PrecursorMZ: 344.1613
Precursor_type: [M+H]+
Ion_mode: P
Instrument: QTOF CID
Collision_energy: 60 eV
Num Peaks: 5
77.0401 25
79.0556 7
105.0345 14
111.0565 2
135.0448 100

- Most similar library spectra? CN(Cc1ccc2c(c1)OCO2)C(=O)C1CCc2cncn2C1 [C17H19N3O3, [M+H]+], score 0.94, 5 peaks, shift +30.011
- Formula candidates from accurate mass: C12H27Cl2N5O2 (-0.5 ppm), C18H21N3O4 (+2.4 ppm), C19H22FN3S (+6.3 ppm), C11H26N3O7P (+9.3 ppm); 50 CHNOPSFCl formulas within 10 ppm
- Proposed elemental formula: C18H21N3O4
- What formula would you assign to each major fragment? 135.0448 C8H7O2+, 105.0345 C7H5O+, 77.0401 C6H5+
- Present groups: amide, benzene ring, imidazole
- Identify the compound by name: (2R,3R)-N-[(1,3-dioxaindan-5-yl)methyl]-N-methyl-2-(1-methyl-1H-imidazol-2-yl)oxolane-3-carboxamide
- Candidate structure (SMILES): c1cn(C)c(C2OCCC2C(=O)N(C)Cc2ccc3c(c2)OCO3)n1
